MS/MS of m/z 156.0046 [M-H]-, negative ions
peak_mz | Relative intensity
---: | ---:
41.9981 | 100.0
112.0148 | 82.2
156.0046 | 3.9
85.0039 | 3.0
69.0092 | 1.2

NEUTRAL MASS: 157.0124
FORMULA: C4H3N3O4
FRAGMENTS: 112.0148 C3H2N3O2-; 41.9981 CNO-
NAME: Oxonic Acid
SMILES: O=C(O)c1nc(=O)[nH]c(=O)[nH]1
INSTRUMENT: Orbitrap ID-X
COLLISION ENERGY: NCE 20
